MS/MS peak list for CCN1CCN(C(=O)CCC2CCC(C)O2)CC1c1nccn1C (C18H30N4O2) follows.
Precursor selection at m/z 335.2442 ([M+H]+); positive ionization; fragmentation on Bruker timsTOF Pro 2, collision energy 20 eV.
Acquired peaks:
LARGE (>30%)	253.1918, 335.2449
MEDIUM (5-30%)	83.0607
SMALL (<5%)	113.1080, 141.0917
Ion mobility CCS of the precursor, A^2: 175.5
